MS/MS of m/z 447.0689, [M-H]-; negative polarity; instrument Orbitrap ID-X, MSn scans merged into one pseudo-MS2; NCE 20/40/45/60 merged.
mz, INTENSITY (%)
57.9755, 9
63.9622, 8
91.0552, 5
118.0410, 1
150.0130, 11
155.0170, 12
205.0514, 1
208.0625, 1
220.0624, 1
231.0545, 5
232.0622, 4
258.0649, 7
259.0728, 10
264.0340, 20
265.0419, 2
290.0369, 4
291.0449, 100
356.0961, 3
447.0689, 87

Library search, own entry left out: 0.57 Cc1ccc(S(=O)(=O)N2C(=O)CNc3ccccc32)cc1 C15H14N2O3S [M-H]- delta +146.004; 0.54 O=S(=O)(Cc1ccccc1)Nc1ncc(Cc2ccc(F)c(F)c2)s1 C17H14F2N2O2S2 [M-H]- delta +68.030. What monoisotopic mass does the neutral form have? 448.0776. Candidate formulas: C21H16N6O2S2 (-3.2 ppm), C26H15F3O2S (+3.8 ppm), C18H25O7PS2 (-3.9 ppm), C15H14FN10O2PS (+4.1 ppm), C15H16Cl2F2N8O2 (+4.6 ppm); 195 CHNOPSFCl formulas within 5 ppm. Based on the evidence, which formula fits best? C21H16N6O2S2. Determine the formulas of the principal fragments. 155.0170 C7H7O2S-, 150.0130 C6H4N3S-, 63.9622 O2S-. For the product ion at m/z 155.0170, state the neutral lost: C14H8N6S. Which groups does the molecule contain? aniline nitrogen, sulfonamide, benzene ring. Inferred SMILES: c1cc(C)ccc1S(=O)(=O)Nc1nc2ccccc2nc1Nc1ccc2nsnc2c1.
